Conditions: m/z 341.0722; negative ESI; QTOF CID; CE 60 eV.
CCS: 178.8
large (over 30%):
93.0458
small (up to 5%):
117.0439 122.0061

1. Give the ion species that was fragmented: [M-H]-
2. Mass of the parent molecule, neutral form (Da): 342.0787
3. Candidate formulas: C16H14N4O3S (+2.4 ppm), C10H16F2N4O5S (-4.3 ppm), C10H16ClF5N2O3 (+7.4 ppm), C13H24ClO4PS (-7.8 ppm), C12H16ClN6O2P (+9.9 ppm); 103 CHNOPSFCl formulas within 10 ppm
4. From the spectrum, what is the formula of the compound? C16H14N4O3S
5. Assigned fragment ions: 93.0458 C5H5N2-
6. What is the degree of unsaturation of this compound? 12
7. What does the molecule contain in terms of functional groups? amide, pyridine, furan, thiazole
8. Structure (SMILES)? O=C(CCNC(=O)c1csc(-c2ccoc2)n1)Nc1ccncc1
